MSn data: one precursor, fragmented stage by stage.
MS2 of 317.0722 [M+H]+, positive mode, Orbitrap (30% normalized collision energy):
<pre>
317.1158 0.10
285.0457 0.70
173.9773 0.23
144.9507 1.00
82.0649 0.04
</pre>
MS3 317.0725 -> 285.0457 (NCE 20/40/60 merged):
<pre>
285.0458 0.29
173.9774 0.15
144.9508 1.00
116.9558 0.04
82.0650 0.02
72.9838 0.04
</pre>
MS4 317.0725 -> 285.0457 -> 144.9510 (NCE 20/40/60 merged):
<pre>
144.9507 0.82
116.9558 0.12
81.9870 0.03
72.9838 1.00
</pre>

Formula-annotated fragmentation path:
C13H18ClN2O3S+ -(CH4O)-> C12H14ClN2O2S+ -(C7H12N2O)-> C5H2ClOS+
FORMULA	C13H17ClN2O3S
SMILES	COC(=O)N1CCC(CNC(=O)c2ccc(Cl)s2)CC1
